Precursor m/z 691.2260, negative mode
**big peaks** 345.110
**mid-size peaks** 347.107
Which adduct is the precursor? [2M-H]-. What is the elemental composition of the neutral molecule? C15H20F2N2O3S. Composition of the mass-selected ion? C30H39F4N4O6S2-. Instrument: Bruker timsTOF Pro 2. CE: 40 eV. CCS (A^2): 245.9.
